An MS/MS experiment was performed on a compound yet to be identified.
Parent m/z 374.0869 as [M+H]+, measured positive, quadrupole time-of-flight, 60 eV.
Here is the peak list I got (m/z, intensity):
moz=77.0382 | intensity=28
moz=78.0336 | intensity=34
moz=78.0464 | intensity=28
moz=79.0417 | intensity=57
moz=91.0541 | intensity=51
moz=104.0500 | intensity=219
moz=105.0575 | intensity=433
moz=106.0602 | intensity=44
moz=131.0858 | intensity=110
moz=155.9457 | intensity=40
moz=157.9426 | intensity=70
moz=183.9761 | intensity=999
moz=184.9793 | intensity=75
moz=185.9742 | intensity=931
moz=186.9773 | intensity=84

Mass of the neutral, [M+H]+ basis: 374.0869 - 1.0073 = 373.0796 Da
The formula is C18H20BrN3O (+1.7 ppm, RDBE 10).
Fragment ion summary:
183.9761 C7H7BrN+, loss of C11H14N2O
131.0858 C10H11+, loss of C8H10BrN3O
105.0575 C7H7N+, loss of C11H14BrN2O
104.0500 C7H6N+, loss of C11H15BrN2O
79.0417 C5H5N+, loss of C13H16BrN2O
What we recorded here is 1-[1-(5-bromopyridin-2-yl)ethyl]-3-(2-methyl-2,3-dihydro-1H-inden-2-yl)urea, with formula C18H20BrN3O and SMILES CC(NC(=O)NC1(C)Cc2ccccc2C1)c1ccc(Br)cn1.
